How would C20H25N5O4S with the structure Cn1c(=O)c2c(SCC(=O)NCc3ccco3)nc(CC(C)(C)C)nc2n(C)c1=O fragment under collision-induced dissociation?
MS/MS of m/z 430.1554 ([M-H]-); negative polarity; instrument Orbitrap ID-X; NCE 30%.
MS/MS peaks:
72.975 : 220 (C2HOS-)
168.012 : 82 (C7H6NO2S-)
250.102 : 210
277.130 : 158
293.108 : 50 (C13H17N4O2S-)
307.123 : 366 (C14H19N4O2S-)
356.173 : 999
430.156 : 151 (C20H24N5O4S-)
